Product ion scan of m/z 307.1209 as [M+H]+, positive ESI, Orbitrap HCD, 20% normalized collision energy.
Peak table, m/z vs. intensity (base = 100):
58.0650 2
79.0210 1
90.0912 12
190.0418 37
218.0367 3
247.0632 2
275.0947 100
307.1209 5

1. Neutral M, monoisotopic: 306.1135
2. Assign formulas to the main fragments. 275.0947 C15H16ClN2O+; 190.0418 C11H9ClN+; 90.0912 C4H12NO+
3. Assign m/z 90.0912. C4H12NO+
4. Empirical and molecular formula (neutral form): C16H19ClN2O2
5. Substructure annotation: amide; methoxy; benzene ring; aryl chloride
6. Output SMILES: COCCCNC(=O)Cc1cccn1-c1cccc(Cl)c1
